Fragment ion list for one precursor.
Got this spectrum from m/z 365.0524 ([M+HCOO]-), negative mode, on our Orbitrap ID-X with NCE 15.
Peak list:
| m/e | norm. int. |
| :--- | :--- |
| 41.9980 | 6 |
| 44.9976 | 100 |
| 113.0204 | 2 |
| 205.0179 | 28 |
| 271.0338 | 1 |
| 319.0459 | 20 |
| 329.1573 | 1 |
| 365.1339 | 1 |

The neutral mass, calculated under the [M+HCOO]- assumption, is 365.0524 - 44.9982 = 320.0542 Da.
A 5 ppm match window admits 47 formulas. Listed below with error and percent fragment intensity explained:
C14H10F2N4OS -0.4 ppm, 100%
C8H9F5N4O4 -0.6 ppm, 100%
C10H9N8O3P +2.1 ppm, 100%
C11H8F4N4O3 +2.9 ppm, 100%
C8H13Cl2F3N6 +3.5 ppm, 100%
Candidates C14H10F2N4OS and C8H9F5N4O4 share identical fragment coverage; final call C14H10F2N4OS (-0.4 ppm, RDBE 11).
Main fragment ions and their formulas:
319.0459 C14H9F2N4OS-, loss of formic acid from the adduct (CH2O2)
41.9980 CNO-, loss of C14H11F2N3O2S; cyanate
Everything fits O=C(NCc1cn(-c2ccsc2)nn1)c1c(F)cccc1F, a C14H10F2N4OS molecule.
